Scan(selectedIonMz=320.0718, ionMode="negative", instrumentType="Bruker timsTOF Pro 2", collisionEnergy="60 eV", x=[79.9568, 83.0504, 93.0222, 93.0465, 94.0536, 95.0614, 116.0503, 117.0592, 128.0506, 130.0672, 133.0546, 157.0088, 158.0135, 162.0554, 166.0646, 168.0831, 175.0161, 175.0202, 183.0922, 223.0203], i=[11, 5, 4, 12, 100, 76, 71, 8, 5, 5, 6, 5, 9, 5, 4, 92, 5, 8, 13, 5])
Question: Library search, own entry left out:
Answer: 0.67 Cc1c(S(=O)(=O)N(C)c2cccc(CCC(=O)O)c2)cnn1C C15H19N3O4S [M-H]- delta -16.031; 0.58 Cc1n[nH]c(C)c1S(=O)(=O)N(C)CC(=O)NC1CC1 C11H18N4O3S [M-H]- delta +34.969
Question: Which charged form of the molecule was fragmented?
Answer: [M-H]-
Question: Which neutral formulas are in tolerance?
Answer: C9H18F3N3O2S2 (-0.6 ppm), C14H15N3O4S (+2.3 ppm), C15H16NO5P (+7.7 ppm), C10H19Cl2F2N3O2 (-9.8 ppm); 73 CHNOPSFCl formulas within 10 ppm
Question: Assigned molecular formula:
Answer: C14H15N3O4S
Question: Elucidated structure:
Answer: Cc1c(S(=O)(=O)N2CCc3cccc(C(=O)O)c32)cnn1C
Question: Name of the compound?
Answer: 1-[(1,5-dimethyl-1H-pyrazol-4-yl)sulfonyl]-2,3-dihydro-1H-indole-7-carboxylic acid
